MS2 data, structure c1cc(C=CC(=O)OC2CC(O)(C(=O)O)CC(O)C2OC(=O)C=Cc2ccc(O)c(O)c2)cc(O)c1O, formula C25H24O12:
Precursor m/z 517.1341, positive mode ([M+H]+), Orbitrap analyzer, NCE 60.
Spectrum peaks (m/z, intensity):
79.0539	4
89.0384	15	C7H5+
107.0491	7	C7H7O+
117.0334	26	C8H5O+
135.0440	56	C8H7O2+
145.0284	33	C9H5O2+
163.0391	100	C9H7O3+
